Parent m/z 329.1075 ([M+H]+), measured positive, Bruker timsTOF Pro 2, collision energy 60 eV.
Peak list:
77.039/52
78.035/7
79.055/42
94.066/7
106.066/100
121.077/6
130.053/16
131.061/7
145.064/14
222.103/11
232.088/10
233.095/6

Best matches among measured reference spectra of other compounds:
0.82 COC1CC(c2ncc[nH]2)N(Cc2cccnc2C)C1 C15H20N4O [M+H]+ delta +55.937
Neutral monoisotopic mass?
328.0994
Provide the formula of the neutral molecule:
C16H16N4O2S
Name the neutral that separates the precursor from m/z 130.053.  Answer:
C8H11N2O2S
Predicted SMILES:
Cc1cccnc1CNc1ncnc2ccc(S(C)(=O)=O)cc12
